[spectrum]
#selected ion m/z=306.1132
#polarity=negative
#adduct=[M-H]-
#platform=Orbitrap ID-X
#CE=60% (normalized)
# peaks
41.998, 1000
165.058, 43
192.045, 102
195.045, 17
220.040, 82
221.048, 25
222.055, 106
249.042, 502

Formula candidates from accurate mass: C19H17NO3 (-1.2 ppm), C14H17F4NO2 (+3.0 ppm), C8H19F2N3O7 (+4.5 ppm); 20 CHNOPSFCl formulas within 5 ppm
Determine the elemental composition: C19H17NO3
Superclass/class: Phenanthraquinones
Predicted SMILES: c1ccc2c(c1)-c1ccc(NC(=O)C(C)(C)C)cc1C(=O)C2=O
